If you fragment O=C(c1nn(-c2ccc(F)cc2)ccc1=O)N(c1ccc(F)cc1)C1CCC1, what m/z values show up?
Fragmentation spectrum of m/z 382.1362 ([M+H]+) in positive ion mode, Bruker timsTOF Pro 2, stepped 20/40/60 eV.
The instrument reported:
mz <- c(95.030, 134.041, 147.036, 189.047, 217.042, 310.080, 328.090, 382.137)
intensity <- c(14, 39, 18, 98, 39, 72, 94, 100)
ann <- c("C6H4F+", NA, NA, NA, "C11H6FN2O2+", "C17H10F2N3O+", "C17H12F2N3O2+", "C21H18F2N3O2+")
Ion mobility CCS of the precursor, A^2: 181.1
